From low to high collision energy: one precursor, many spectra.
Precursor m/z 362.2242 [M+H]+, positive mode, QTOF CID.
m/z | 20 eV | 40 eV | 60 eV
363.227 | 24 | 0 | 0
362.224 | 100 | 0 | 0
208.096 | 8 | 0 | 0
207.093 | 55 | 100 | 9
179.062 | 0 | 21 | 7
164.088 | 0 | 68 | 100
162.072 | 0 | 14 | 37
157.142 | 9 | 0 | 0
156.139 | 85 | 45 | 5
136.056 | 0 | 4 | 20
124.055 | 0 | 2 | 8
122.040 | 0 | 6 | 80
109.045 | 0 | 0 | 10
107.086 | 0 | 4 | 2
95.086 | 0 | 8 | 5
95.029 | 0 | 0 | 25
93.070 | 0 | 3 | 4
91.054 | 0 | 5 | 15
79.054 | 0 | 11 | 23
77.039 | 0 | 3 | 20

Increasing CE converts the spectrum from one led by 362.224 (C20H29FN3O2+) to one led by 164.088 (C10H11FN+).
Molecular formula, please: C20H28FN3O2
State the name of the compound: 3-cyclobutyl-N-[1-(4-fluorophenyl)pyrrolidin-3-yl]-3-(methoxymethyl)azetidine-1-carboxamide
Structure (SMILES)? COCC1(C2CCC2)CN(C(=O)NC2CCN(c3ccc(F)cc3)C2)C1
